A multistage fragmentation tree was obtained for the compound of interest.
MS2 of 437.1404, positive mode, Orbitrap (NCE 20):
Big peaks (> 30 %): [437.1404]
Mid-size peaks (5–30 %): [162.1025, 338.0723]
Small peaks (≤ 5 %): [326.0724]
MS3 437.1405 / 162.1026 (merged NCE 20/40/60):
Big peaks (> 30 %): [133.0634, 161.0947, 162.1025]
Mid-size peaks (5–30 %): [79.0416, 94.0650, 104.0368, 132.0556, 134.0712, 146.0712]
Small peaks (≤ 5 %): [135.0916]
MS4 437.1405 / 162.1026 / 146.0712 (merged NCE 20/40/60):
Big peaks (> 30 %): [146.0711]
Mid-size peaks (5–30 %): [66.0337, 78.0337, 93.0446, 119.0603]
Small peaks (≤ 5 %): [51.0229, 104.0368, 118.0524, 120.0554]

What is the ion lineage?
C20H26ClN4O3S+, minus C11H14ClNO3S gives C9H12N3+, minus CH4 gives C8H8N3+
{"adduct": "[M+H]+", "formula": "C20H25ClN4O3S", "smiles": "c1(S(=O)(=O)N2CCc3nc(CNC(=O)C4CCC4)n(CC)c3C2)ccc(Cl)cc1"}
